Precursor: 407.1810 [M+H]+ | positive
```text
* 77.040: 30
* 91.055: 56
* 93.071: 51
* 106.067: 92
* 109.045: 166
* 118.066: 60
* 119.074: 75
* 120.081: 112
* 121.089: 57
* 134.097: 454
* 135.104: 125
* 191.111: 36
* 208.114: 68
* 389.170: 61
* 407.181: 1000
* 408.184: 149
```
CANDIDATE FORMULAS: C12H30N4O9S (+0.9 ppm), C21H27FN2O3S (+2.7 ppm), C12H29Cl2FN8O2 (-9.2 ppm); 136 CHNOPSFCl formulas within 10 ppm
FORMULA: C21H27FN2O3S
SMILES: Cc1ccc(S(=O)(=O)N2CCC(CO)(Cc3ccc(F)cc3)C2)cc1N(C)C
INSTRUMENT: Bruker timsTOF Pro 2
COLLISION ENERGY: 20/40/60 eV combined
CCS: 193.9
